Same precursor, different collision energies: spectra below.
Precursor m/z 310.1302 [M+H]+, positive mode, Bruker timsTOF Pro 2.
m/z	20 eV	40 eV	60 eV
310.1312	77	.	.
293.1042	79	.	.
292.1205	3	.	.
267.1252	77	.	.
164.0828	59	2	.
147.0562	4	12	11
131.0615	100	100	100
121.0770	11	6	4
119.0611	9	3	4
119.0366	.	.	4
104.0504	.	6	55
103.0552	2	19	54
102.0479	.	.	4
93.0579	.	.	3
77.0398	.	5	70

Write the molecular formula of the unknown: C16H15N5O2
Enter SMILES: NC(=O)Nc1cccc(NC(=O)Cn2ncc3ccccc32)c1
